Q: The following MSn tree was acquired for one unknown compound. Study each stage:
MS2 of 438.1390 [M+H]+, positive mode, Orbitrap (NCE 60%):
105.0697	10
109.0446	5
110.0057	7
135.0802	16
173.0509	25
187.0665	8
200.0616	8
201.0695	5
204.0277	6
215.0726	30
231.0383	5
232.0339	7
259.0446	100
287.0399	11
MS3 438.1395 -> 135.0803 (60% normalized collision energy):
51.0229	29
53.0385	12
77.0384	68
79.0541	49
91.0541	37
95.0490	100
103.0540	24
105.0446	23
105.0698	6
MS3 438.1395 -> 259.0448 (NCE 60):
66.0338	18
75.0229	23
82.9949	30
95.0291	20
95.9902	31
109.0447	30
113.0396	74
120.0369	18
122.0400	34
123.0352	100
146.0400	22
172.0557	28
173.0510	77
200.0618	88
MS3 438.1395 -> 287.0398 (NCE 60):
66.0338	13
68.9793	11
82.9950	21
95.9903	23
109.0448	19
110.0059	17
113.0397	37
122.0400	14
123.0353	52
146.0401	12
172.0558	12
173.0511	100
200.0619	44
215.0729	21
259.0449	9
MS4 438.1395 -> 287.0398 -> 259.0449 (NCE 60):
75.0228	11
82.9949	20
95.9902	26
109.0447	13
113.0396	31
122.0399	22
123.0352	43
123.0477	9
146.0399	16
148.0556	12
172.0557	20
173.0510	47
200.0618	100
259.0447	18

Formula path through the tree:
C22H21FN5O2S+ -(C13H10FN5OS)-> C9H11O+
C22H21FN5O2S+ -(C10H13NO2)-> C12H8FN4S+
C22H21FN5O2S+ -(C9H13NO)-> C13H8FN4OS+ -(CO)-> C12H8FN4S+
FORMULA: C22H20FN5O2S
SMILES: COc1ccccc1CCNC(=O)CSc1nnc2ccc(-c3ccc(F)cc3)nn12
